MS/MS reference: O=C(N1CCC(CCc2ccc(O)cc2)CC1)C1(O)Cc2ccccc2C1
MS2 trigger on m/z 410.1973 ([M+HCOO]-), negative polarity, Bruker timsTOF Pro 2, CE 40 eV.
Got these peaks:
131.0500 [100][C9H7O-] 364.1902 [31][C23H26NO3-] 159.0453 [23][C10H7O2-] 346.1822 [12][C23H24NO2-] 204.1382 [7][C13H18NO-] 232.1362 [7] 365.1978 [4][C23H27NO3-] 204.1331 [3]
